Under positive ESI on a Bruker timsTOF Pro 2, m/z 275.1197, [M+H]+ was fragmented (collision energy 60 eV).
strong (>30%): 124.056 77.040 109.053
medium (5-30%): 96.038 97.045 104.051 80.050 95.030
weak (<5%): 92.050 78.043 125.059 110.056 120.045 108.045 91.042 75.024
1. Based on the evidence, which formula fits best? C15H15FN2O2
2. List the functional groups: amide; methoxy; aniline nitrogen; benzene ring; aryl fluoride
3. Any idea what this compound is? 2-[(2-fluorophenyl)amino]-N-(2-methoxyphenyl)acetamide
4. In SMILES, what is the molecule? c1cccc(NC(=O)CNc2ccccc2F)c1OC
